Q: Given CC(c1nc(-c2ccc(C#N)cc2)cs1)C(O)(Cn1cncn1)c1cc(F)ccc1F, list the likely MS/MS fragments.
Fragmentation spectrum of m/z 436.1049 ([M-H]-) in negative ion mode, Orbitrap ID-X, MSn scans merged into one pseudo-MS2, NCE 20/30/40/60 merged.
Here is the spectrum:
57.976:55 65.014:40[C3HN2-] 65.998:76 80.025:70[C3H2N3-] 85.011:191 93.014:429[C6H2F-] 108.020:319[C4H2N3O-] 113.021:275[C6H3F2-] 119.030:62 120.025:38 198.025:119 202.041:246 213.049:522[C12H9N2S-] 222.048:999
